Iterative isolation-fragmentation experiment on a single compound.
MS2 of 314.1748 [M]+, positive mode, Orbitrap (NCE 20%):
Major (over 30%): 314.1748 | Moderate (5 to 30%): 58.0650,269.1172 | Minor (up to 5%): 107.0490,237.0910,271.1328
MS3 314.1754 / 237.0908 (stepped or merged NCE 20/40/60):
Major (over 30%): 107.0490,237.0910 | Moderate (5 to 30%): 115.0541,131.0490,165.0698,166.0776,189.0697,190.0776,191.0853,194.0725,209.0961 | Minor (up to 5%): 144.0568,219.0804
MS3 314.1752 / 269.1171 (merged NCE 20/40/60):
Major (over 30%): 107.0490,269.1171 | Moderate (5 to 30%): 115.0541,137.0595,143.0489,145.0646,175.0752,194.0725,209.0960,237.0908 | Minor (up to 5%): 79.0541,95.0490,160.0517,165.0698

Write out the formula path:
C19H24NO3+, minus C3H11NO gives C16H13O2+
C19H24NO3+, minus C2H7N gives C17H17O3+
Q: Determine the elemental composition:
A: C19H24NO3+
Q: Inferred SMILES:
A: c12cc(O)c(OC)cc1C(Cc1ccc(O)cc1)[N+](C)(C)CC2
Q: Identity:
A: Lotusine
